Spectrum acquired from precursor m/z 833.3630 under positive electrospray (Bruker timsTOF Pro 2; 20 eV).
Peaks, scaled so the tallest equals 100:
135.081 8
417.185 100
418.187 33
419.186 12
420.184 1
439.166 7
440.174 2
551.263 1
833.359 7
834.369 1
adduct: [2M+H]+
formula: C22H28N2O4S
fragments: 417.185 C22H29N2O4S+; 135.081 C9H11O+
groups: amide, sulfonamide, benzene ring, pyrrolidine
smiles: CCOc1ccc(CN(C)C(=O)c2cc(S(=O)(=O)N3CCCC3)ccc2C)cc1
